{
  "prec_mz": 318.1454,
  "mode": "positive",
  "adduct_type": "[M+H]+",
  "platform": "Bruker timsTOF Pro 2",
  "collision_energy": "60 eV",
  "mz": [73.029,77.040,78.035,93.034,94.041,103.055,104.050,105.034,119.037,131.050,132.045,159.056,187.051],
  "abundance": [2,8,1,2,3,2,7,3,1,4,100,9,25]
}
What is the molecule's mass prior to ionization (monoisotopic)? 317.1376
Elemental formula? C16H19N3O4
Ion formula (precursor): C16H20N3O4+
Fragmentation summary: 187.051 C10H7N2O2+, 159.056 C9H7N2O+, 77.040 C6H5+
RDBE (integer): 9
Give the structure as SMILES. CC(NC(=O)c1cc(-c2ccc(O)cc2)n[nH]1)C1COCCO1
Chemical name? N-[1-(1,4-dioxan-2-yl)ethyl]-3-(4-hydroxyphenyl)-1H-pyrazole-5-carboxamide
